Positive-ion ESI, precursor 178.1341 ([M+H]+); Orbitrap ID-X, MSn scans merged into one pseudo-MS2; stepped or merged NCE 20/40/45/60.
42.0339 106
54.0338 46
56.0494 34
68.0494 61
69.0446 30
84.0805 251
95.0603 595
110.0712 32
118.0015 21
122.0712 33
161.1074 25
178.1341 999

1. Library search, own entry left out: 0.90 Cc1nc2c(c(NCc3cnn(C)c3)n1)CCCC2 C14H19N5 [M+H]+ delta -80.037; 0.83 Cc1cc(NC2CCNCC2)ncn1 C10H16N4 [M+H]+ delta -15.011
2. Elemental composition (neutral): C10H15N3
3. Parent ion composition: C10H16N3+
4. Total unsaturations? 5
5. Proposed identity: Modaline
6. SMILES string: Cc1nccnc1N1CCCCC1
